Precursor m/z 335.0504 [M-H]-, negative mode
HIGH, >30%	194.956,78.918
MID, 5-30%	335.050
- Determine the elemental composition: C14H17BrN4O
- Label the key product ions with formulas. 194.956 C7H4BrN2-, 78.918 Br-
- Please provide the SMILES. CC1CC(NC(=O)c2n[nH]c3ccc(Br)cc23)CCN1
- Instrument: Bruker timsTOF Pro 2
- Collision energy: 40 eV
- CCS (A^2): 176.6
